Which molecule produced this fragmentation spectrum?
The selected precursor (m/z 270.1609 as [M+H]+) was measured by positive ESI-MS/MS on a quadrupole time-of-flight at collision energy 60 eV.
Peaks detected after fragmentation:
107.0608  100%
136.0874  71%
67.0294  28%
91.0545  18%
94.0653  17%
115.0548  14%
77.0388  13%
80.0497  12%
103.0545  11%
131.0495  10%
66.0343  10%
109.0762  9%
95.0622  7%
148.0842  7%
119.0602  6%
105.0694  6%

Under [M+H]+, neutral M equals 270.1609 - 1.0073 = 269.1536 Da.
Formula: C16H19N3O, +3.0 ppm, RDBE 9 (one of 12 candidates at 10 ppm).
Proposed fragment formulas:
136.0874 C7H10N3+, loss of C9H10O
131.0495 C9H7O+, loss of C7H13N3
115.0548 C9H7+, loss of C7H13N3O
107.0608 C6H7N2+, loss of C10H13NO
103.0545 C8H7+, loss of C8H13N3O
91.0545 C7H7+, loss of C9H13N3O; benzyl/tropylium
77.0388 C6H5+, loss of C10H15N3O; phenyl
Everything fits 2-(4,6-dimethylpyrimidin-2-yl)-7-methoxy-1,2,3,4-tetrahydroisoquinoline, C16H19N3O, SMILES COc1ccc2c(c1)CN(c1nc(C)cc(C)n1)CC2.
